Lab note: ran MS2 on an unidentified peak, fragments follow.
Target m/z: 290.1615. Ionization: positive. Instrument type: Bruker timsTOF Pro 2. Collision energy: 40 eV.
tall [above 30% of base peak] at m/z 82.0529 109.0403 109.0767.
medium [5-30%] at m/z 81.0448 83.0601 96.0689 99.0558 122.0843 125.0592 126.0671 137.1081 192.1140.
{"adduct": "[M+H]+", "formula": "C14H19N5O2", "smiles": "c1ncn(C)c1C(=O)NC1CCCC1Oc1cnn(C)c1"}
